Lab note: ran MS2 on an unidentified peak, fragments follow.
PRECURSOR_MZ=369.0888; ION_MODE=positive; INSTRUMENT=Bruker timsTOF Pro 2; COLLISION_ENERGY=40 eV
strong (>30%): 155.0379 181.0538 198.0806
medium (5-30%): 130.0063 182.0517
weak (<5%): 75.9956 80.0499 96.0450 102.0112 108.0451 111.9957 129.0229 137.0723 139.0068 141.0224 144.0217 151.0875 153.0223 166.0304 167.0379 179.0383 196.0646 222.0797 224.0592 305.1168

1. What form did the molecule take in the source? [M+H]+
2. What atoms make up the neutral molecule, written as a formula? C16H18Cl2N4O2
3. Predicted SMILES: Cc1noc(Cl)c1CCC(=O)N1CCN(c2ccc(Cl)cn2)CC1
4. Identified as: 3-(5-chloro-3-methyl-1,2-oxazol-4-yl)-1-[4-(5-chloropyridin-2-yl)piperazin-1-yl]propan-1-one
